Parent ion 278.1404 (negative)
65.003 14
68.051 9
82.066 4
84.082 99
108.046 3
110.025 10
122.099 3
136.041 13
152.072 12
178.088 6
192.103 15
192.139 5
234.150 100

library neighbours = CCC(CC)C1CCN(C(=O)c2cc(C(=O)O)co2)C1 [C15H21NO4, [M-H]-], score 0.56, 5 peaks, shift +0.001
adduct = [M-H]-
formula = C15H21NO4
smiles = CC(C)N(C(=O)c1cc(C(=O)O)co1)C1CC(C)(C)C1
instrument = Bruker timsTOF Pro 2
collision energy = 40 eV
ccs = 180.5
